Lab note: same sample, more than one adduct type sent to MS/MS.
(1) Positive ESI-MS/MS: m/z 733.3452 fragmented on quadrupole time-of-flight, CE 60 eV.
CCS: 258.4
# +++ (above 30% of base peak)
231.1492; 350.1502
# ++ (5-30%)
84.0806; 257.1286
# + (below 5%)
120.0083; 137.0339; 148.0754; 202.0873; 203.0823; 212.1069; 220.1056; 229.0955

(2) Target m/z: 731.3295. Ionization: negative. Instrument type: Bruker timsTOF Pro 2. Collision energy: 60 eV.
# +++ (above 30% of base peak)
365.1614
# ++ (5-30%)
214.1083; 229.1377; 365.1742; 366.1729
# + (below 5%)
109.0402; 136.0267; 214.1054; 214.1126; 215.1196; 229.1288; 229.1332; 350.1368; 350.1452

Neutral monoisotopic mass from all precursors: 366.1690 from 733.3452 as [2M+H]+, 366.1684 from 731.3295 as [2M-H]-.
FORMULA: C20H22N4O3
FRAGMENTS: from the [2M-H]- precursor, 365.1614 C20H21N4O3-; 109.0402 C5H5N2O-
SMILES: COc1ccc2[nH]cc(C3CCN(C(=O)c4cc(C(N)=O)c[nH]4)CC3)c2c1
